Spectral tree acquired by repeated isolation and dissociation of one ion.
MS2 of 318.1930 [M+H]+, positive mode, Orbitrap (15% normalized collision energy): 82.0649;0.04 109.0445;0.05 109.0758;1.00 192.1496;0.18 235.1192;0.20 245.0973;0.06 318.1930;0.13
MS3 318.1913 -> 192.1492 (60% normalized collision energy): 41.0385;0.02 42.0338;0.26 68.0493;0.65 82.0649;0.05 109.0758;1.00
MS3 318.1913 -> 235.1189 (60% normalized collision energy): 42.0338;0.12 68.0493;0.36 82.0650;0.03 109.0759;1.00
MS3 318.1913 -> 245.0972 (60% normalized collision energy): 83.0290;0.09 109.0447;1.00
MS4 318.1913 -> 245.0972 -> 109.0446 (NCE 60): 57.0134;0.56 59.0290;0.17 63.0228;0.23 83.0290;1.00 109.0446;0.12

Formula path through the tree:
C16H24N5O2+ -(C5H6N2O2)-> C11H18N3+
Formula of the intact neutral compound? C16H23N5O2. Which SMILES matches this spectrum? COc1cnc(OC2CCN(Cc3cn(C)nc3C)CC2)nc1.
